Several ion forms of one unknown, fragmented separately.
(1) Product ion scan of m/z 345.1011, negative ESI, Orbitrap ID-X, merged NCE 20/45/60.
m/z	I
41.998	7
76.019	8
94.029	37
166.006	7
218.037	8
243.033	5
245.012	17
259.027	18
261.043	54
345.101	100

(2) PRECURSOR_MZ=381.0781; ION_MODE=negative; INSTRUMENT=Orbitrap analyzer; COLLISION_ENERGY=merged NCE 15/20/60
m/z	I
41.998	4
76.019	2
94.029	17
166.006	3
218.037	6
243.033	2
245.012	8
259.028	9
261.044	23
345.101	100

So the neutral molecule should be 346.1084 from 345.1011 as [M-H]-; 346.1087 from 381.0781 as [M+Cl]-.
FORMULA: C18H19ClN2O3
FRAGMENTS: from the [M-H]- precursor, 261.043 C13H10ClN2O2-; 259.027 C13H8ClN2O2-; 245.012 C12H6ClN2O2-; 94.029 C5H4NO-; 76.019 C5H2N-
SMILES: Cc1ccc(Cl)cc1NC(=O)c1ccc(OC2CCOCC2)nc1
